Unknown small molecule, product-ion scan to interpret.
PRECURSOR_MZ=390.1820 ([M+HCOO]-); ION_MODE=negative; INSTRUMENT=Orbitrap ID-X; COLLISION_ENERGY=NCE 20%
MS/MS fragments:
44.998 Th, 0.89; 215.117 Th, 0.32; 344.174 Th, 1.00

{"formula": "C22H23N3O", "groups": "amide; benzene ring; indole", "smiles": "CCCC(=O)N(Cc1cccc2[nH]ccc12)Cc1cccc2[nH]ccc12"}
